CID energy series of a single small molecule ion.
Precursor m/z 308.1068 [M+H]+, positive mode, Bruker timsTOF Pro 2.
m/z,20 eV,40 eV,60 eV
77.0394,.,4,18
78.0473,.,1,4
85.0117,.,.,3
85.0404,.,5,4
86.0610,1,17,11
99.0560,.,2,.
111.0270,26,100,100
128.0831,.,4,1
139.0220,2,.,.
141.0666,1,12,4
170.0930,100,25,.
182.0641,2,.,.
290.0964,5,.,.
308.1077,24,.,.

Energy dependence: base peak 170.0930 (C7H12N3O2+) at low CE -> 111.0270 (C6H7S+) at high CE.
formula	C14H17N3O3S
name	1-[2-(5-methyl-1,3,4-oxadiazol-2-yl)morpholin-4-yl]-2-(thiophen-3-yl)propan-1-one
smiles	Cc1nnc(C2CN(C(=O)C(C)c3ccsc3)CCO2)o1
